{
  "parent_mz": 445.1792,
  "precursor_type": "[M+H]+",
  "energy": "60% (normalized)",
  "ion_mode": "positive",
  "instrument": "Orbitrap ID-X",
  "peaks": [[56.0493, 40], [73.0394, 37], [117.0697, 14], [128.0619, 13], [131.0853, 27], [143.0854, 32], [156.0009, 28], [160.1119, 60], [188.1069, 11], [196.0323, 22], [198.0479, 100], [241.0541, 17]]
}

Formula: C23H26ClFN4O2
Rdbe: 12
Smiles: C(N)(=O)C1(c2ccccc2)CCN(C(=O)NC2CCN(c3ccc(Cl)c(F)c3)C2)CC1
